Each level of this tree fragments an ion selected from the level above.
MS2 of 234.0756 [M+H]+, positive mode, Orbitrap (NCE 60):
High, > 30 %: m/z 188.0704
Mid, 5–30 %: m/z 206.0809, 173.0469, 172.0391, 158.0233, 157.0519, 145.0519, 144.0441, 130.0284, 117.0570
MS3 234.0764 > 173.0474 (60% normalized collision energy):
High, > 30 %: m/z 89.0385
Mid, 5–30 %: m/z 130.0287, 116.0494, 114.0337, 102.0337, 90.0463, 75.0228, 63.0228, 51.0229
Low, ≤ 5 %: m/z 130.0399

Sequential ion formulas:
C12H12NO4+ -(C2H5O2)-> C10H7NO2+
Q: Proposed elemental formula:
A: C12H11NO4
Q: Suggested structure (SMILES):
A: COc1cc2ccc(C(=O)O)nc2cc1OC
